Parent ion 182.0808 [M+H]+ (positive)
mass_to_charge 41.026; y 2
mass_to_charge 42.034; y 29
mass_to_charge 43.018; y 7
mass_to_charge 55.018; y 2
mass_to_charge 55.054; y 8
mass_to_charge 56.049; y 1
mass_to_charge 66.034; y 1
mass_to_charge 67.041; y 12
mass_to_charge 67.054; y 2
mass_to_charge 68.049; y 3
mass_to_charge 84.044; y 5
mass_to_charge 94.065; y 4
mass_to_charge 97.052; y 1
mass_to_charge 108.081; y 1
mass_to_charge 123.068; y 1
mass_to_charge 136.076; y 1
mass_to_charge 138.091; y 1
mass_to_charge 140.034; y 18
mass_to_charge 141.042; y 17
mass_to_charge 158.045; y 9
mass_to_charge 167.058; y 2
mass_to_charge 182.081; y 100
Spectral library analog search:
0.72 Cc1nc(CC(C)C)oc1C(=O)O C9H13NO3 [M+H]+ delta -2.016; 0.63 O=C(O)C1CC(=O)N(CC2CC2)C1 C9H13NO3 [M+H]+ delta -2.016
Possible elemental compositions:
C7H13F2NS (-0.8 ppm), C9H11NO3 (-2.0 ppm), C4H12ClN5O (+2.7 ppm)
What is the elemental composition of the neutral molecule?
C9H11NO3
Annotate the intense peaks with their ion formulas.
141.042 C6H7NO3+; 140.034 C6H6NO3+; 94.065 C6H8N+; 84.044 C4H6NO+; 68.049 C4H6N+; 67.041 C4H5N+; 55.054 C4H7+
What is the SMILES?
Cc1nc(CC2CC2)oc1C(=O)O
Which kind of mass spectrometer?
Orbitrap ID-X
Which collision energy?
NCE 20/30/45/60 merged
